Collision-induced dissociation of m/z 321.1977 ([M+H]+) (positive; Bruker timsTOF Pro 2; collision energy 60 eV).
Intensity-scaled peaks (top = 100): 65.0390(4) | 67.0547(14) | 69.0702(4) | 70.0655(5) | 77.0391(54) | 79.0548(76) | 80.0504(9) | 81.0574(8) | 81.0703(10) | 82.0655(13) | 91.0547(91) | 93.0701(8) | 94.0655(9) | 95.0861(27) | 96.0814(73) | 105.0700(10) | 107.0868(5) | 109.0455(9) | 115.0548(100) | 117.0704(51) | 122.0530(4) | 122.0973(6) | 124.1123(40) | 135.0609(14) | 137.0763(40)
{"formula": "C18H25FN2O2", "smiles": "Cc1ccc(F)c(CCNC(=O)N2CCC(O)CC23CCC3)c1", "name": "N-[2-(2-fluoro-5-methylphenyl)ethyl]-8-hydroxy-5-azaspiro[3.5]nonane-5-carboxamide"}
